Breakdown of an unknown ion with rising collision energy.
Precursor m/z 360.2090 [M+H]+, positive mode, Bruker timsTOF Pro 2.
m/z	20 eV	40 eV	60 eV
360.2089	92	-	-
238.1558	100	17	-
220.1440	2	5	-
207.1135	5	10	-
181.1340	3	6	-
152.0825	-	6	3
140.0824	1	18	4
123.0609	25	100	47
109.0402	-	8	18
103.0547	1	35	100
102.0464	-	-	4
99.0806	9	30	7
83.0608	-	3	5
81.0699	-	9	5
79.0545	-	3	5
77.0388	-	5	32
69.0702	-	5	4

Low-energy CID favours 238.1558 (C12H20N3O2+), whereas high-energy CID favours 103.0547 (C8H7+).
Question: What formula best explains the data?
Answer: C20H26FN3O2
Question: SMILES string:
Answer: Cc1c(C(=O)N(C)C(C)c2ccccc2F)cnn1CC1CCOCC1
